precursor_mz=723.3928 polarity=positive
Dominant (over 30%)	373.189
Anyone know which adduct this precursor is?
[2M+Na]+
Give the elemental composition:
C19H27FN2O3
Proposed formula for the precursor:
C38H54F2N4NaO6+
Rings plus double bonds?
7
Which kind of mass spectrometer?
Bruker timsTOF Pro 2
Energy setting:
60 eV
CCS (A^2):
254.8
